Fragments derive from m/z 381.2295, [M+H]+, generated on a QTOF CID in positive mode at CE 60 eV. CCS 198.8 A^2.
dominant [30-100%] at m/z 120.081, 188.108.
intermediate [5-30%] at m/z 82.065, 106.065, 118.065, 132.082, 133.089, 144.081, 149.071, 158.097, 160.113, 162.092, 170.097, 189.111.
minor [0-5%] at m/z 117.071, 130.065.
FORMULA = C22H28N4O2
SMILES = CC(NC(=O)N1CCC(n2cccc2)CC1)c1ccc(N2CCCC2=O)cc1
